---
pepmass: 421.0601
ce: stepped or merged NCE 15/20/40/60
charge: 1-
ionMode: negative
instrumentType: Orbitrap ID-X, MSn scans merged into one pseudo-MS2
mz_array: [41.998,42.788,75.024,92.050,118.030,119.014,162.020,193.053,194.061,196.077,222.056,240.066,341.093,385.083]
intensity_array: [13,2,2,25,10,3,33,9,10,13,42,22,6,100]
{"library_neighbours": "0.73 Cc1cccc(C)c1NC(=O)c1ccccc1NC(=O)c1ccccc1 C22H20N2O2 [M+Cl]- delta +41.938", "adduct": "[M+Cl]-", "candidate_formulas": "C21H20FO2PS (+0.3 ppm), C22H14N2O5 (+1.1 ppm), C13H23ClN2O7S (-1.9 ppm), C9H20Cl2N10OS (-3.2 ppm), C12H20FN2O9P (+4.3 ppm); 92 CHNOPSFCl formulas within 5 ppm", "formula": "C22H14N2O5", "precursor_ion": "C22H14ClN2O5-", "fragments": "385.083 C22H13N2O5-, 240.066 C14H10NO3-, 222.056 C14H8NO2-, 162.020 C8H4NO3-, 92.050 C6H6N-", "neutral_losses": "ClH (hydrogen chloride) to 385.083", "rdbe": "17", "smiles": "c1cccc(N2C(=O)c3ccc(C(=O)Nc4cccc(C(=O)O)c4)cc3C2=O)c1"}
